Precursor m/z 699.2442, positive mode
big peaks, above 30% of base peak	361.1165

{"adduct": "[2M+Na]+", "formula": "C19H18N2O4", "fragments": "361.1165 C19H18N2NaO4+", "rdbe": "12", "instrument": "Bruker timsTOF Pro 2", "collision_energy": "20 eV", "ccs": "251.7"}
